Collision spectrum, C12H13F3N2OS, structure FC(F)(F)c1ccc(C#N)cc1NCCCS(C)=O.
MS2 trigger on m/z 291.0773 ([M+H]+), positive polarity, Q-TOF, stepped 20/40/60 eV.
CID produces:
# m/e,Rel. Int.
77.006,0.07
102.034,0.12
105.038,0.79
125.020,0.08
129.045,0.04
140.050,0.06
152.031,0.32
157.041,1.00
159.036,0.10
177.046,0.10
179.043,0.25
187.067,0.10
199.049,0.10
207.073,0.07
227.080,0.04
271.072,0.06
Collision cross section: 160.8
